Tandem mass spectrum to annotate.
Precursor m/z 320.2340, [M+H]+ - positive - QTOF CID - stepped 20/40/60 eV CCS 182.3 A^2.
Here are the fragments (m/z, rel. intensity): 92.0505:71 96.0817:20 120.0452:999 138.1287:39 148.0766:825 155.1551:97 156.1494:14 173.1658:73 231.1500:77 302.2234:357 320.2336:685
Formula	C18H29N3O2
Name	2-cyclobutyl-N-{[4-hydroxy-1-(propan-2-yl)piperidin-4-yl]methyl}-1H-pyrrole-3-carboxamide
Smiles	CC(C)N1CCC(O)(CNC(=O)c2cc[nH]c2C2CCC2)CC1
